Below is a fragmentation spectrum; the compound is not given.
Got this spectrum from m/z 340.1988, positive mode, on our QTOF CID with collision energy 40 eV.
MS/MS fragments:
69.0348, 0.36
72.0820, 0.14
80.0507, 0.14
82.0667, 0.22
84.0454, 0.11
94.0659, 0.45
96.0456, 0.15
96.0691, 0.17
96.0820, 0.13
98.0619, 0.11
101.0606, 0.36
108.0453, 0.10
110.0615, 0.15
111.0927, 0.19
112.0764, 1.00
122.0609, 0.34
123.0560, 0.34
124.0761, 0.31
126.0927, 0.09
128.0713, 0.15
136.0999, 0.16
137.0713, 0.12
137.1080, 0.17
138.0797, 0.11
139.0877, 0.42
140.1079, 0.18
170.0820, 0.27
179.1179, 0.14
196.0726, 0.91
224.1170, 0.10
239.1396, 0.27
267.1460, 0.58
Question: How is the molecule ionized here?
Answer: [M+H]+
Question: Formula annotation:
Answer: C15H25N5O4
Question: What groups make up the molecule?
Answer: amide, methoxy
Question: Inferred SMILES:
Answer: CCNC(=O)C(NC(=O)c1cn(C2COCC2OC)nn1)C(C)C
